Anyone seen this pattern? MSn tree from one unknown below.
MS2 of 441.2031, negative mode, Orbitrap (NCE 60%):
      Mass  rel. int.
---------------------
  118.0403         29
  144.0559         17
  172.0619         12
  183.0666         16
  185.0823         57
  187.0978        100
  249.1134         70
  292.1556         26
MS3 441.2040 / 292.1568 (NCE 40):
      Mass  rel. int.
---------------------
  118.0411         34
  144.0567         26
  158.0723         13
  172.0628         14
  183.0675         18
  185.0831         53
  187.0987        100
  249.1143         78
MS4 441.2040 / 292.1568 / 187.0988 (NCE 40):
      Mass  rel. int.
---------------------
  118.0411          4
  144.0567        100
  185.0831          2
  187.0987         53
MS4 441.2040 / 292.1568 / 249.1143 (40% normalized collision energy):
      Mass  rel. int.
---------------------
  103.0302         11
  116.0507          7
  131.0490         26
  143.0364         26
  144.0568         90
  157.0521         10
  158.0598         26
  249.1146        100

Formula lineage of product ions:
C25H25N6O2-, minus C8H7NO2 gives C17H18N5-, minus C7H7N gives C10H11N4-
C25H25N6O2-, minus C8H7NO2 gives C17H18N5-, minus C2H5N gives C15H13N4-
Question: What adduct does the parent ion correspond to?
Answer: [M-H]-
Question: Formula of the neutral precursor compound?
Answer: C25H26N6O2
Question: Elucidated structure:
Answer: COc1ccc(NC(=O)N2CCC3(C2)Nc2cccnc2N=C3NCc2ccccc2)cc1
